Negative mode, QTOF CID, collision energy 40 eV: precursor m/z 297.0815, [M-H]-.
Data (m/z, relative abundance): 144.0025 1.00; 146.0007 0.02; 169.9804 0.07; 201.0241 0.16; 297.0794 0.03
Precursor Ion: C14H15ClFN2O2-
Formula: C14H16ClFN2O2
Groups: amide, lactam, benzene ring, aryl fluoride, aryl chloride
Smiles: O=C(CN1CCCCCC1=O)Nc1ccc(F)c(Cl)c1
